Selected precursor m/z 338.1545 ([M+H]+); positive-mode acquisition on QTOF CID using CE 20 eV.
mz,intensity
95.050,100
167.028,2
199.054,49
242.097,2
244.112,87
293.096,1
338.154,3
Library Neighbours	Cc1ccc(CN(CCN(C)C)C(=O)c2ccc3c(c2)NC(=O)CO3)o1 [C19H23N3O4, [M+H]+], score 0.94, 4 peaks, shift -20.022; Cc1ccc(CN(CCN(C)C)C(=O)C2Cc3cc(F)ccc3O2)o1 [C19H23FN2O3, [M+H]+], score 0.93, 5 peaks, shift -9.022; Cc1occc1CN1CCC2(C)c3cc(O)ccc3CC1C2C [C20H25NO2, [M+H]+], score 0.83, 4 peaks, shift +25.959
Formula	C16H23N3O3S
Precursor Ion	C16H24N3O3S+
Fragments	244.112 C10H18N3O2S+, 95.050 C6H7O+
Smiles	COCc1nc(C(=O)N(CCN(C)C)Cc2ccc(C)o2)cs1
